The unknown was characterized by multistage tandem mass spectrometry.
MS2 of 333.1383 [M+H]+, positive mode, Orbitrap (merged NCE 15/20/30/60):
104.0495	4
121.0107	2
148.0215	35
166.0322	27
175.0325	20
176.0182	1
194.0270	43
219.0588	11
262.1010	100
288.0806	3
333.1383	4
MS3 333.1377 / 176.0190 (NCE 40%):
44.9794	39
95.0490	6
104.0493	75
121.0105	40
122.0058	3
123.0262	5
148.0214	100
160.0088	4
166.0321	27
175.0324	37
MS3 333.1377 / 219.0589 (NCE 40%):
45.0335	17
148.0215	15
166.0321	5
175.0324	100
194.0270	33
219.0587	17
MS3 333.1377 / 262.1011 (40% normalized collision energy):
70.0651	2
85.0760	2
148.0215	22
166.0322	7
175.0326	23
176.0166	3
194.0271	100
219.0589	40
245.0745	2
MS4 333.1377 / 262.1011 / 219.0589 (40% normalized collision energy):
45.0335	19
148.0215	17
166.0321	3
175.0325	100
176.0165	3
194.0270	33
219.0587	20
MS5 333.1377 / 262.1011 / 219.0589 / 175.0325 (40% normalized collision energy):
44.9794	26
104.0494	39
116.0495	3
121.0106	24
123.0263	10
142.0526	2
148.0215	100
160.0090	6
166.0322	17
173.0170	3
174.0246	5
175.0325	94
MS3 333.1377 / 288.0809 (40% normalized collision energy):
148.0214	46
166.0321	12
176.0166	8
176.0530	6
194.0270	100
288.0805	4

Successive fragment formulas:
C16H21N4O2S+, minus C5H10N2O gives C11H11N2OS+
C16H21N4O2S+, minus C3H5NO gives C13H16N3OS+, minus C2H5N gives C11H11N2OS+, minus C2H4O gives C9H7N2S+
C16H21N4O2S+, minus C2H7N gives C14H14N3O2S+
formula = C16H20N4O2S
smiles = CCNC(=O)N1CCN(C(=O)c2nsc3ccc(C)cc23)CC1
